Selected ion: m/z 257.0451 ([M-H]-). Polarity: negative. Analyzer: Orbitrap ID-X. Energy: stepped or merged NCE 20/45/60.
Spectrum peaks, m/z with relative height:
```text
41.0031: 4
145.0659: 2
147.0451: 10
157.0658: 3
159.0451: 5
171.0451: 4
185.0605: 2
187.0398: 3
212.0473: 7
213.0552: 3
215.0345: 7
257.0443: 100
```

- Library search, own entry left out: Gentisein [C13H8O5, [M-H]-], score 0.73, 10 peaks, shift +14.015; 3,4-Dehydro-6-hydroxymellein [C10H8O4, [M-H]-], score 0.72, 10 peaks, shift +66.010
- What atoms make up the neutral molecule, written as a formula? C14H10O5
- Annotated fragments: 215.0345 C12H7O4-; 213.0552 C13H9O3-; 212.0473 C13H8O3-
- What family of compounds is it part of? Coumarins and derivatives
- To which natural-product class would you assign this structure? Shikimates and Phenylpropanoids; Coumarins; Isocoumarins
- Structure, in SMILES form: Cc1cc(O)cc2oc(=O)c3c(O)cc(O)cc3c12
- Name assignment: Alternariol
- Source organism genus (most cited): Alternaria
